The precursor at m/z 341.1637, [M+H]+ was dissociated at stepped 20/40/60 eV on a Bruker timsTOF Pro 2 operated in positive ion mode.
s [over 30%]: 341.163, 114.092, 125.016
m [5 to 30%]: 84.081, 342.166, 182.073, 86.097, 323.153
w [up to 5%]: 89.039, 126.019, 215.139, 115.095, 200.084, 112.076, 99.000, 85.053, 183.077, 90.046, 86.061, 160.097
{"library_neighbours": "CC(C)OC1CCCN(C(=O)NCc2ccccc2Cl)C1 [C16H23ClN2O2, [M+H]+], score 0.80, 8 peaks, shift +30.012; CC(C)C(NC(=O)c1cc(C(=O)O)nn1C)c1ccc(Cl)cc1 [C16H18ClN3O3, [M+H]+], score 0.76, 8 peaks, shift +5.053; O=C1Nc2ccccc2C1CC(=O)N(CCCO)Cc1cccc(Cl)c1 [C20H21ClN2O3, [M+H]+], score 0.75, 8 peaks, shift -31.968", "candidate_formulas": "C17H25ClN2O3 (+3.1 ppm), C15H22ClFN6 (-4.2 ppm), C13H21FN8S (-8.7 ppm); 48 CHNOPSFCl formulas within 10 ppm", "formula": "C17H25ClN2O3", "fragments": "323.153 C17H24ClN2O2+, 215.139 C10H19N2O3+, 182.073 C10H13ClN+, 125.016 C7H6Cl+, 114.092 C6H12NO+, 89.039 C7H5+, 86.097 C5H12N+, 84.081 C5H10N+", "diagnostic_ions": "125.016 = chlorobenzyl", "smiles": "CCN1CCOC(C(=O)N(CCCO)Cc2cccc(Cl)c2)C1"}
